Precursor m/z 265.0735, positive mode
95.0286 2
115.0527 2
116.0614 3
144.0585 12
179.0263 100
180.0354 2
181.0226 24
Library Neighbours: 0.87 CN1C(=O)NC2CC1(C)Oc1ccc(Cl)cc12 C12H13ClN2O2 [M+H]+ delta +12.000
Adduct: [M+H-CH3OH]+
Formula: C14H17ClN2O3
Rdbe: 7
Name: 6-chloro-10-(2-methoxyethyl)-9-methyl-8-oxa-10,12-diazatricyclo[7.3.1.0,2,7]trideca-2,4,6-trien-11-one
Smiles: COCCN1C(=O)NC2CC1(C)Oc1c(Cl)cccc12
Instrument: Bruker timsTOF Pro 2
Collision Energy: 40 eV
Ccs: 153.0
